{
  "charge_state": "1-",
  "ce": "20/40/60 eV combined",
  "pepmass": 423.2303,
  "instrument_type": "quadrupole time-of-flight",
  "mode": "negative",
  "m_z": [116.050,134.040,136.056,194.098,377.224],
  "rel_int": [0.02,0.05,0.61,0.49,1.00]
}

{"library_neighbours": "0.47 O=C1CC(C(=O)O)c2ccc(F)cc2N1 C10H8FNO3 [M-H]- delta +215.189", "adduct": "[M+HCOO]-", "formula": "C21H31FN2O3", "fragments": "377.224 C21H30FN2O3-, 194.098 C11H13FNO-, 136.056 C8H7FN-, 134.040 C8H5FN-", "groups": "amide, tertiary amine, benzene ring, morpholine, aryl fluoride", "smiles": "CC(C)CC1CC(NC(=O)C(c2cccc(F)c2)N2CCOCC2)CCO1"}
